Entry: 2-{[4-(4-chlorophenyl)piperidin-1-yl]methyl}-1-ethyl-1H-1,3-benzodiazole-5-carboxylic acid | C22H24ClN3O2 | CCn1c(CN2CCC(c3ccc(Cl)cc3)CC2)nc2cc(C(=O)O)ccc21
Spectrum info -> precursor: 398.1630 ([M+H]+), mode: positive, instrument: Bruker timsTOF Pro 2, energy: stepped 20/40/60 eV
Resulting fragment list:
130.0784 5
137.0162 10
165.0475 6
203.0824 10
208.0896 100
398.1631 67
Ion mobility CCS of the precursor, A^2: 207.2
